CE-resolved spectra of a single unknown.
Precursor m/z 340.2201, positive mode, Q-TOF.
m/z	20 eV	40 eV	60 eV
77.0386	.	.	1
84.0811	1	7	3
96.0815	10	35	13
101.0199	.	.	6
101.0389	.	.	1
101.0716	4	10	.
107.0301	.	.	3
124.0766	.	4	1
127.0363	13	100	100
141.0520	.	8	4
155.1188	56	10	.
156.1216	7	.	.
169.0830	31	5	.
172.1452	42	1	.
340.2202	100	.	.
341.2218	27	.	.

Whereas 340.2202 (C18H28F2N3O+) is the most intense fragment under gentle conditions, 127.0363 (C7H5F2+) prevails under harsh ones.
Precursor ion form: [M+H]+
Top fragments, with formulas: 172.1452 C8H18N3O+; 169.0830 C10H11F2+; 155.1188 C8H15N2O+; 127.0363 C7H5F2+; 101.0716 C4H9N2O+; 96.0815 C6H10N+
Assigned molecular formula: C18H27F2N3O
Give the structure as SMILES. CNC(=O)CN1CCC(NC(c2ccc(F)c(F)c2)C(C)C)CC1
